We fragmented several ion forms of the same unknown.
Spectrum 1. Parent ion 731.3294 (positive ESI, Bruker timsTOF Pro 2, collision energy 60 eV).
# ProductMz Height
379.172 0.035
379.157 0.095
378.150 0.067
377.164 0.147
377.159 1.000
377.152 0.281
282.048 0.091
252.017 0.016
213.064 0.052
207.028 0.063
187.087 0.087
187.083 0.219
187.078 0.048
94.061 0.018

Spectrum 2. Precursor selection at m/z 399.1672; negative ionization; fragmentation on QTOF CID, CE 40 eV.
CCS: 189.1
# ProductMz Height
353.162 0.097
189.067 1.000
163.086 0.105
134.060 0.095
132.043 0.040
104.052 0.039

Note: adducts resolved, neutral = 354.1701 from 731.3294 as [2M+Na]+, 354.1690 from 399.1672 as [M+HCOO]-.
Formula	C19H22N4O3
Fragments	from the [M+HCOO]- precursor, 353.162 C19H21N4O3-, 189.067 C10H9N2O2-, 134.060 C8H8NO-, 104.052 C7H6N-
Smiles	CNC(=O)c1ccc(CNC(=O)NCc2ccc(C(=O)NC)cc2)cc1
